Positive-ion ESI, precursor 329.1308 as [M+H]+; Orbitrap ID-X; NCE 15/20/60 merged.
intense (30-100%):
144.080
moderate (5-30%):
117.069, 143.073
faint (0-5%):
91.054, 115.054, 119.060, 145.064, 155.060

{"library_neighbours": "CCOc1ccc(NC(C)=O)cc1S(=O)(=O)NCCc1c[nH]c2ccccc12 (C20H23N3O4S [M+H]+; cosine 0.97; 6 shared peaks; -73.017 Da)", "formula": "C18H20N2O2S", "fragments": "144.080 C10H10N+; 143.073 C10H9N+", "smiles": "Cc1ccc(S(=O)(=O)N(C)CCc2c[nH]c3ccccc23)cc1"}
